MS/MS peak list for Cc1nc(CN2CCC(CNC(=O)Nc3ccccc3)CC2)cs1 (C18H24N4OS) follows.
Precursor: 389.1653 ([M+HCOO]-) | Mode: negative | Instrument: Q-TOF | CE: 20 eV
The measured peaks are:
BEGIN PEAKS
343.1599	95.1 "C18H23N4OS-"
250.1004	17.3 "C12H16N3OS-"
92.0502	100.0 "C6H6N-"
END PEAKS
Collision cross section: 206.0
